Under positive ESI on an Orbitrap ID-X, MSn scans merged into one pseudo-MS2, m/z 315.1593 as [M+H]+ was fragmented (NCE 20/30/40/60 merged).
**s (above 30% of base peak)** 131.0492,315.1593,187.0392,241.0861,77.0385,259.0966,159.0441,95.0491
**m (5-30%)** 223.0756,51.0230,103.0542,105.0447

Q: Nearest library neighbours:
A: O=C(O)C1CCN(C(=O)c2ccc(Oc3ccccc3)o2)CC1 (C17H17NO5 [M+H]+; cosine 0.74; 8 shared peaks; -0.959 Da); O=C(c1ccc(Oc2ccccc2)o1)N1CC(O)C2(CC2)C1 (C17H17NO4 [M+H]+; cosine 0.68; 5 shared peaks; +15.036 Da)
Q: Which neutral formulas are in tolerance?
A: C19H22O4 (+0.7 ppm), C12H28ClN2O3P (-1.9 ppm), C14H25F3O2S (-2.3 ppm), C11H26N2O6S (+2.8 ppm); 17 CHNOPSFCl formulas within 5 ppm
Q: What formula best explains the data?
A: C19H22O4
Q: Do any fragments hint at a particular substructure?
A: 77.0385 = phenyl
Q: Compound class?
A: Phenylpropanoids and polyketides > Coumarins and derivatives > Furanocoumarins
Q: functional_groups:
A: alcohol, benzene ring, prenyl
Q: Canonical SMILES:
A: CC(C)=CCc1c2c(cc3ccc(=O)oc13)CC(C(C)(C)O)O2
